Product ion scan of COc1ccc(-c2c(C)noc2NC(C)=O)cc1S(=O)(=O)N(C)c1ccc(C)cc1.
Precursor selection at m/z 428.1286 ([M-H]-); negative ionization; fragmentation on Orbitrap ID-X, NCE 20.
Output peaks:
428.1285 ... 100 C21H22N3O5S-, 215.0820 ... 21 C12H11N2O2-, 243.0770 ... 14 C13H11N2O3-, 372.0784 ... 4, 61.9879 ... 3, 224.0383 ... 2 C10H10NO3S-
